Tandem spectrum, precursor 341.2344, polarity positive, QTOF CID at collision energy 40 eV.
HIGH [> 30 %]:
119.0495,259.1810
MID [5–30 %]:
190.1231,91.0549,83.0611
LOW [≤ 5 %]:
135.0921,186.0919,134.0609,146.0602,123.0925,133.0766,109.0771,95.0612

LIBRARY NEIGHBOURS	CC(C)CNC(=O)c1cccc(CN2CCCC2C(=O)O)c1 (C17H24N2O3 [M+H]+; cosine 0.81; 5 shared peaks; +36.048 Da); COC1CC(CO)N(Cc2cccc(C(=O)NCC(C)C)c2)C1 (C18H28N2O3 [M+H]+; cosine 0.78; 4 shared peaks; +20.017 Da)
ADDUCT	[M+H]+
NEUTRAL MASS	340.2263
FORMULA	C20H28N4O
PRECURSOR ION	C20H29N4O+
FRAGMENTS	259.1810 C16H23N2O+; 190.1231 C12H16NO+; 119.0495 C8H7O+
DIAGNOSTIC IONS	91.0549 = benzyl/tropylium
RDBE	9
SMILES	CC(C)CNC(=O)c1cccc(CN2CCCC2c2ccnn2C)c1
